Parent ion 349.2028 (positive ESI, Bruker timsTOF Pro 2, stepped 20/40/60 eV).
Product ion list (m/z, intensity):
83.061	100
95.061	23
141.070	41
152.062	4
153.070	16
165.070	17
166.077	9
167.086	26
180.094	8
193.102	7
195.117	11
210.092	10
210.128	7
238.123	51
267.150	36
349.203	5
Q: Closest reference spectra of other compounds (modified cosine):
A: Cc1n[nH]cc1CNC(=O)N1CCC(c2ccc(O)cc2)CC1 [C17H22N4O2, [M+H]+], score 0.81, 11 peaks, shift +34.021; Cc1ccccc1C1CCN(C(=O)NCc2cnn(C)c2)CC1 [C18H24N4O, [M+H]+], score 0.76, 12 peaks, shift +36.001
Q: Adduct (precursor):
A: [M+H]+
Q: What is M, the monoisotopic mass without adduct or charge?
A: 348.1950
Q: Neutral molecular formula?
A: C21H24N4O
Q: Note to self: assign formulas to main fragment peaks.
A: 267.150 C17H19N2O+, 238.123 C16H16NO+, 167.086 C13H11+, 141.070 C11H9+, 83.061 C4H7N2+
Q: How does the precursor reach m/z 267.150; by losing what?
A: C4H6N2
Q: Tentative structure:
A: Cc1n[nH]cc1CNC(=O)N1CCC(c2cccc3ccccc23)CC1
Q: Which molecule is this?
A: N-[(3-methyl-1H-pyrazol-4-yl)methyl]-4-(naphthalen-1-yl)piperidine-1-carboxamide
